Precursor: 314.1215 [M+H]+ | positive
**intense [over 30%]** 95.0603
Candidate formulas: C10H21ClFN5OS (+0.9 ppm), C16H13F2N5 (+1.0 ppm), C10H23N3O4S2 (+3.9 ppm), C13H17F2N5S (-9.7 ppm); 43 CHNOPSFCl formulas within 10 ppm
Assigned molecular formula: C16H13F2N5
Sum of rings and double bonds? 12
Predicted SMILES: CN(Cc1cnn(C)c1)c1c(C#N)cnc2c(F)cc(F)cc12
MS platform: Bruker timsTOF Pro 2
Energy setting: 20 eV
CCS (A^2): 170.2
